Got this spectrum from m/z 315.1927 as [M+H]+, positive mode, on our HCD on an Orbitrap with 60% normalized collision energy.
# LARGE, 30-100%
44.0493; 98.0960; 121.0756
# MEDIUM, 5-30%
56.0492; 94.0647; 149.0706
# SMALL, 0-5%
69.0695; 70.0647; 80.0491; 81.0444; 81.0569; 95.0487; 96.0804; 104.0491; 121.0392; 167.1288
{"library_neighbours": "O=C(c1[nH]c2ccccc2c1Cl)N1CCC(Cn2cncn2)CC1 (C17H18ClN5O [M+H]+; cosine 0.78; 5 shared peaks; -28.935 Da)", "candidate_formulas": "C16H22N6O (-0.3 ppm), C12H27FN2O6 (+0.3 ppm), C8H24ClFN10 (-1.2 ppm), C13H23FN6O2 (-3.9 ppm), C15H26N2O5 (+4.0 ppm); 11 CHNOPSFCl formulas within 5 ppm", "formula": "C16H22N6O", "fragments": "121.0756 C7H9N2+; 98.0960 C6H12N+; 44.0493 C2H6N+", "smiles": "O=C(C1CCc2cn[nH]c2C1)N1CCCC(Cn2ccnn2)C1"}
